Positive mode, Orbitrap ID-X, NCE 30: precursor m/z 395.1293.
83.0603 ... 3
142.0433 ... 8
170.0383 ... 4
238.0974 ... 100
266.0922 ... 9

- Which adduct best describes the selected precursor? [M+H]+
- Formula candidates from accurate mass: C14H21F2N4O5P (+0.7 ppm), C13H23ClF4N4OS (+0.8 ppm), C19H18N6O2S (+2.1 ppm), C11H22N8O4S2 (+3.8 ppm), C15H24Cl2F4N2O (+4.7 ppm); 87 CHNOPSFCl formulas within 5 ppm
- Identify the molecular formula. C19H18N6O2S
- Note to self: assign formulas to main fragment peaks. 266.0922 C15H12N3O2+; 238.0974 C14H12N3O+; 170.0383 C6H8N3OS+; 142.0433 C5H8N3S+
- Contained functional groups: amide; benzene ring
- Structure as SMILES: CCc1nnc(NC(=O)COc2ccc(C)cc2-n2nc3ccccc3n2)s1
